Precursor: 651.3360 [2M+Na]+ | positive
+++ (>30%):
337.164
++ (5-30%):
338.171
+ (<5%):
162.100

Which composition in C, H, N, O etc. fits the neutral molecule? C17H22N4O2
Predicted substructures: phenol, urea, benzene ring, pyrazole
Write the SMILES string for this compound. CC(C)n1nc(NC(=O)NC2CCc3c(O)cccc32)cc1C
Instrument: Bruker timsTOF Pro 2
Collision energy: 40 eV
CCS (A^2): 263.4
